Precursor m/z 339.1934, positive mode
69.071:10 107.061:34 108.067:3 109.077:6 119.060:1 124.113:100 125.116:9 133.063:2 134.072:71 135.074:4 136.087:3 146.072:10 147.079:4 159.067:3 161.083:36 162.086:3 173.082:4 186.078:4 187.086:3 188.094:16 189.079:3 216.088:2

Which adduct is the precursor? [M+H]+
Neutral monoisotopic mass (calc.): 338.1855
Formula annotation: C18H22N6O
Interpreted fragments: 188.094 C9H10N5+; 134.072 C7H8N3+; 124.113 C8H14N+
Mass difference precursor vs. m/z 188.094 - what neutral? C9H13NO
Unsaturation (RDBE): 11
Q: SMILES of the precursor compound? N1(C2CCCC2)CCC1c1nc(-c2cnn3c(C)cc(C)nc23)no1
Which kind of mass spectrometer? Bruker timsTOF Pro 2
CE: 60 eV
CCS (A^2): 182.5
